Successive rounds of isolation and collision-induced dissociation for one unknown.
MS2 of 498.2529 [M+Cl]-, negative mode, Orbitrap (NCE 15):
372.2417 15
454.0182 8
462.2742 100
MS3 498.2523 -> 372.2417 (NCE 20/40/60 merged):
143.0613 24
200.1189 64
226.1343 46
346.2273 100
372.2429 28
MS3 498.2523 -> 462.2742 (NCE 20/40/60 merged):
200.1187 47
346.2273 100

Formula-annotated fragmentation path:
C28H37ClN3O3- -(ClH)-> C28H36N3O3-
So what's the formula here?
C28H37N3O3
Can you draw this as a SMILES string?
C(C)OCCn1c(C2CCN(CCc3ccc(C(C)(C)C(=O)O)cc3)CC2)nc2ccccc21
Which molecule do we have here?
Bilastine
